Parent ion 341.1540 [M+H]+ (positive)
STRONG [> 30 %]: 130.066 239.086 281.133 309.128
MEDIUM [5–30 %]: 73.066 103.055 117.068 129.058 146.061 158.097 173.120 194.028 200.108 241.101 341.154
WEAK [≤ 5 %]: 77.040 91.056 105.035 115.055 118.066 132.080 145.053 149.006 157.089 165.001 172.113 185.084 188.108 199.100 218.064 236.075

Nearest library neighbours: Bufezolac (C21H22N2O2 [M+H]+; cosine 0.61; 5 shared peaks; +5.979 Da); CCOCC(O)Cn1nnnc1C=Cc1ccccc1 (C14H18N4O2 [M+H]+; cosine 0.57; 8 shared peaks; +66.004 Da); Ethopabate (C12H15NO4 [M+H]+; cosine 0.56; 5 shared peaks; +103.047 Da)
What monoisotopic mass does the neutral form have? 340.1457
Suggest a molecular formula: C16H24N2O4S
Identify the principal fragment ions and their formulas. 309.128 C15H21N2O3S+, 281.133 C14H21N2O2S+, 241.101 C11H17N2O2S+, 239.086 C11H15N2O2S+, 130.066 C9H8N+
Name: 2-(2-methoxy-2-methylpropanoyl)-N,N-dimethyl-1,2,3,4-tetrahydroisoquinoline-5-sulfonamide
Proposed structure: COC(C)(C)C(=O)N1CCc2c(cccc2S(=O)(=O)N(C)C)C1
Instrument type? Bruker timsTOF Pro 2
Collision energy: stepped 20/40/60 eV
Collision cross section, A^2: 180.1
